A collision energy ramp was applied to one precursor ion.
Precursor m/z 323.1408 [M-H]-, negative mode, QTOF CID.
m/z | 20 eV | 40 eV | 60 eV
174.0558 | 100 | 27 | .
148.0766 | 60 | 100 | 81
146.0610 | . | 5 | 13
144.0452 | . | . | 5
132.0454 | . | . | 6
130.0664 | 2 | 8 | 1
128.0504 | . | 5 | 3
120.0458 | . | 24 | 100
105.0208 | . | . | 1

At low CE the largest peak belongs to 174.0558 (C10H8NO2-); by high CE, 120.0458 (C7H6NO-) is largest.
What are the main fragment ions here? 174.0558 C10H8NO2-, 148.0766 C9H10NO-, 146.0610 C9H8NO-, 120.0458 C7H6NO-. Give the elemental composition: C19H20N2O3. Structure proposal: Cc1ccccc1C(=O)NCC(=O)N1CCCc2cccc(O)c21. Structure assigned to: N-[2-(8-hydroxy-1,2,3,4-tetrahydroquinolin-1-yl)-2-oxoethyl]-2-methylbenzamide.
